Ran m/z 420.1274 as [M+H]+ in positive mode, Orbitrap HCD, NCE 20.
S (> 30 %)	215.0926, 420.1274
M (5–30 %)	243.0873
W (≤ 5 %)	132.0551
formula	C19H16F3N5O3
precursor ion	C19H17F3N5O3+
fragments	243.0873 C12H11N4O2+, 215.0926 C11H11N4O+
rdbe	13
smiles	n1(C2CC2)c(-c2cccnc2)nn(CC(=O)Nc2ccc(OC(F)(F)F)cc2)c1=O
